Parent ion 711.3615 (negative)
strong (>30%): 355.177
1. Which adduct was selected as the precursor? [2M-H]-
2. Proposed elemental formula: C19H24N4O3
3. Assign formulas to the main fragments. 355.177 C19H23N4O3-
4. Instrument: Bruker timsTOF Pro 2
5. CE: 20 eV
6. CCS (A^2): 257.5
